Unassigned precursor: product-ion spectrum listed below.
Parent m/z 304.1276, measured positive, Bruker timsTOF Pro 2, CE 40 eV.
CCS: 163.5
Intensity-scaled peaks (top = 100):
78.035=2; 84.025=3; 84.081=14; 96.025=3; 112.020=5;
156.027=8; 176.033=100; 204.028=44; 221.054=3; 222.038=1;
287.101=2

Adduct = [M+H]+
Diagnostic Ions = 84.081 = tetrahydropyridinium (piperidine type)
Formula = C13H16F3N3O2
Rdbe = 6
Smiles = NC1CCN(C(=O)c2ncccc2OCC(F)(F)F)CC1
Name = 1-[3-(2,2,2-trifluoroethoxy)pyridine-2-carbonyl]piperidin-4-amine
